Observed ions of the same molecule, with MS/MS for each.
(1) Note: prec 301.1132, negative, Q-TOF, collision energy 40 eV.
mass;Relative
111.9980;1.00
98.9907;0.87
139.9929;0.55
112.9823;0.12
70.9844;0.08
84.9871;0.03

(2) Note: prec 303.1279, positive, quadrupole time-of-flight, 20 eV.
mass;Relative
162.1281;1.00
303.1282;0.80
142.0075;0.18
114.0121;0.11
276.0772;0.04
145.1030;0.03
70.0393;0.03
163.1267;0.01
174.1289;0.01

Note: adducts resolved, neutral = 302.1205 from 301.1132 as [M-H]-, 302.1206 from 303.1279 as [M+H]+.
{"formula": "C15H18N4OS", "fragments": "from the [M-H]- precursor, 139.9929 C4H2N3OS-, 111.9980 C3H2N3S-, 98.9907 C4H3OS-, 70.9844 C2HNS-", "smiles": "Cc1ccccc1C1CCN(C(=O)CSc2nnc[nH]2)C1"}
